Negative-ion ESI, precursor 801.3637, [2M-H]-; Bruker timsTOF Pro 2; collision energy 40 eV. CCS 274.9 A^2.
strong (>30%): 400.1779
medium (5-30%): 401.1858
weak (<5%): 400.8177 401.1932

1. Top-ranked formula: C23H23N5O2
2. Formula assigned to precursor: C46H45N10O4-
